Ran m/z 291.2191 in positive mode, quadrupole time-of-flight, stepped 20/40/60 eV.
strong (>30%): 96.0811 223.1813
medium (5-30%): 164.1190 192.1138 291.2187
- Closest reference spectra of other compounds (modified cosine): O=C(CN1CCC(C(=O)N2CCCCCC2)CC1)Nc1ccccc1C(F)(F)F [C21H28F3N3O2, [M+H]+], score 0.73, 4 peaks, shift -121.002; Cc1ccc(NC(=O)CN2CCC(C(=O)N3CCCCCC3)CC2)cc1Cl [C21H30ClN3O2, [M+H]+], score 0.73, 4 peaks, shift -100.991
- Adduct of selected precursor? [M+H]+
- What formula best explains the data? C16H26N4O
- Label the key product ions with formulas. 223.1813 C13H23N2O+, 192.1138 C10H14N3O+, 96.0811 C6H10N+
- What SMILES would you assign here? O=C(CN1CCCCC1c1ncc[nH]1)NC1CCCCC1
- Structure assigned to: N-cyclohexyl-2-[2-(1H-imidazol-2-yl)piperidin-1-yl]acetamide
